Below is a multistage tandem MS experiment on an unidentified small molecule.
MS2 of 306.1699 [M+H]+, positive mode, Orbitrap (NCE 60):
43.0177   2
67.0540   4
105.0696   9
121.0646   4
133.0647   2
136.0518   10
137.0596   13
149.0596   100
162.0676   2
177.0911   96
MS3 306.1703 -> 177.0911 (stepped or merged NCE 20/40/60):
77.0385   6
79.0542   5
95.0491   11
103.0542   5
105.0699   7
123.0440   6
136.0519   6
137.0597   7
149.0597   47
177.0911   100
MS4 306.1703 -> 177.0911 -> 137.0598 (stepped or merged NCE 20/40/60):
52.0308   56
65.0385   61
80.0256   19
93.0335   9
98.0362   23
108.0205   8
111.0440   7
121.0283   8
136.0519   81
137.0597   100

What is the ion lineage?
C17H24NO4+ -(C6H11NO2)-> C11H13O2+ -(C3H4)-> C8H9O2+
{"formula": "C17H23NO4", "smiles": "CC(C)(C(=O)NC1CCOCC1)c1ccc2c(c1)OCCO2"}
